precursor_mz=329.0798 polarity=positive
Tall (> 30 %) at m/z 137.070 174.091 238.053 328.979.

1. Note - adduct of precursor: [M+H]+
2. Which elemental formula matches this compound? C13H16N2O6S
3. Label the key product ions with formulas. 238.053 C11H12NO3S+; 174.091 C11H12NO+
4. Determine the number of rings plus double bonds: 7
5. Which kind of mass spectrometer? Orbitrap ID-X
6. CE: NCE 20
